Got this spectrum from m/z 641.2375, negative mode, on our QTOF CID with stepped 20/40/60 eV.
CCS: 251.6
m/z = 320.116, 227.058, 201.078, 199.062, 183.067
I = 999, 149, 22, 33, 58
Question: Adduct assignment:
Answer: [2M-H]-
Question: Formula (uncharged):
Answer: C17H15N5O2
Question: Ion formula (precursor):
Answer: C34H29N10O4-
Question: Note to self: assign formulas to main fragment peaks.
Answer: 320.116 C17H14N5O2-, 227.058 C11H7N4O2-, 183.067 C10H7N4-
Question: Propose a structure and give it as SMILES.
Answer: O=C(CNC(=O)c1cccc(-c2ncn[nH]2)c1)Nc1ccccc1
Question: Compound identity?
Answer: N-phenyl-2-{[3-(1H-1,2,4-triazol-5-yl)phenyl]formamido}acetamide
